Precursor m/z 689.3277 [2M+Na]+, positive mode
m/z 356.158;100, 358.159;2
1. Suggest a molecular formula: C17H23N3O4
2. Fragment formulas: 356.158 C17H23N3NaO4+
3. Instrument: Bruker timsTOF Pro 2
4. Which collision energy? 40 eV
5. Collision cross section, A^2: 253.3
